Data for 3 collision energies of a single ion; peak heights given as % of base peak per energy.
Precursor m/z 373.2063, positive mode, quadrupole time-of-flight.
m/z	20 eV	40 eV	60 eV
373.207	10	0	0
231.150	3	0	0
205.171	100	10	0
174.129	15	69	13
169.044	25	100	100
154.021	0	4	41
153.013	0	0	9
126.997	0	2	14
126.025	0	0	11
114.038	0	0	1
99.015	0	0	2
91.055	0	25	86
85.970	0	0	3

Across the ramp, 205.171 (C13H21N2+) is the base peak at the low end and 169.044 (C7H9N2OS+) at the high end.
Identify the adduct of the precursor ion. [M+H]+
Label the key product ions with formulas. 205.171 C13H21N2+; 174.129 C12H16N+; 169.044 C7H9N2OS+; 154.021 C6H6N2OS+; 126.997 C4H3N2OS+; 126.025 C5H6N2S+; 91.055 C7H7+
Determine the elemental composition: C20H28N4OS
Give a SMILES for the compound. CC(C)c1cnc(NC(=O)N(C)C2CCN(Cc3ccccc3)CC2)s1
What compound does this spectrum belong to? 1-(1-benzylpiperidin-4-yl)-1-methyl-3-[5-(propan-2-yl)-1,3-thiazol-2-yl]urea
